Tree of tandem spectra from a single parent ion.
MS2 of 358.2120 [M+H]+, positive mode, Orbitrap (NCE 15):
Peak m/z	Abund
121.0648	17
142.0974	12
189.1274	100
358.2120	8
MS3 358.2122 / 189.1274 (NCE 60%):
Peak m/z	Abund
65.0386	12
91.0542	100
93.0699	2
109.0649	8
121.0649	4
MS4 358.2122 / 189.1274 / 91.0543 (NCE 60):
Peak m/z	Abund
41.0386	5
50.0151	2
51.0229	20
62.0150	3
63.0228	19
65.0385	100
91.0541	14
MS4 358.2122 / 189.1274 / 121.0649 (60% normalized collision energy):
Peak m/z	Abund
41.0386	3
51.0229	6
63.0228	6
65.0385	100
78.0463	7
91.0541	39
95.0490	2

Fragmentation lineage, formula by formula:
C20H28N3O3+, minus C7H11N3O2 gives C13H17O+, minus C6H10O gives C7H7+
C20H28N3O3+, minus C7H11N3O2 gives C13H17O+, minus C5H8 gives C8H9O+
formula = C20H27N3O3
smiles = COc1ccccc1C1(C(=O)N2CCN3C(=O)NCC3C2)CCCCC1
